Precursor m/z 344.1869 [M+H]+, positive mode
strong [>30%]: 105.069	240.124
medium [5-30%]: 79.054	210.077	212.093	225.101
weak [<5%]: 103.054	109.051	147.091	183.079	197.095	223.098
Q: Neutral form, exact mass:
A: 343.1797
Q: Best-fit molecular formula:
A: C21H21N5
Q: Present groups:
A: aniline nitrogen, benzene ring, pyrazole, pyrimidine
Q: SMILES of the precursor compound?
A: CCc1ccc(Nc2ncnc3c2cnn3Cc2ccc(C)cc2)cc1
Q: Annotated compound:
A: N-(4-ethylphenyl)-1-(4-methylbenzyl)-1H-pyrazolo[3,4-d]pyrimidin-4-amine
Q: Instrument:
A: Orbitrap ID-X
Q: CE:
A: 60% (normalized)
